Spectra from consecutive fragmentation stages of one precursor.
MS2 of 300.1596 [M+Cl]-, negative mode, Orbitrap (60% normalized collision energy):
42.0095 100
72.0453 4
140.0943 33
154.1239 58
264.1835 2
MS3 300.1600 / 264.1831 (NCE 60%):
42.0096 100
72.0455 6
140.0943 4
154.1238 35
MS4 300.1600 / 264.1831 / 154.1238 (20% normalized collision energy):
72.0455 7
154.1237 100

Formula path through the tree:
C13H23ClN5O-, minus ClH gives C13H22N5O-, minus C4H6N4 gives C9H16NO-
Formula: C13H23N5O
Smiles: n1n[nH]nc1C(C)CN(C)C(=O)C1CCCC1(C)C
